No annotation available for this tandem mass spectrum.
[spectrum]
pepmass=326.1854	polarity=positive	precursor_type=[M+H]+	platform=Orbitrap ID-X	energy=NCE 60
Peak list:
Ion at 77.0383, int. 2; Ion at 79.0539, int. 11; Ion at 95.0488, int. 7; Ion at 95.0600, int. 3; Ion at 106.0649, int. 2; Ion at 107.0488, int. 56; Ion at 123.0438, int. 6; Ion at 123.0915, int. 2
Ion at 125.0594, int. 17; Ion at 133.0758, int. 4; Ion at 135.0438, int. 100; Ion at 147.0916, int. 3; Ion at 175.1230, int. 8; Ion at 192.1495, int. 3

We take [M+H]+, so the intact neutral weighs 326.1854 - 1.0073 = 325.1781 Da.
5 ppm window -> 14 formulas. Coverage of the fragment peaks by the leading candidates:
C9H21F2N9O2 -1.5 ppm, 23%
C12H20FN9O +2.0 ppm, 45%
C19H23N3O2 -2.8 ppm, 100%
C10H25FN7O2P -3.1 ppm, 23%
C11H25ClFN7O -3.7 ppm, 45%
Assigning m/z 135.0438 as C8H7O2+ works for C19H23N3O2; the same peak has no subformula in C12H20FN9O.
Fragment-based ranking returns C19H23N3O2; error = -2.8 ppm, RDBE = 10.
The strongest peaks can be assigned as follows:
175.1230 C11H15N2+, loss of C8H9NO2
135.0438 C8H7O2+, loss of C11H17N3
133.0758 C8H9N2+, loss of C11H15NO2
123.0438 C7H7O2+, loss of C12H17N3
107.0488 C7H7O+, loss of C12H17N3O
95.0488 C6H7O+, loss of C13H17N3O
79.0539 C6H7+, loss of C13H17N3O2
Output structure Cc1ccc(O)cc1C(=O)N1CCCC2c3ncn(C)c3CCC21, formula C19H23N3O2.
Mirror-image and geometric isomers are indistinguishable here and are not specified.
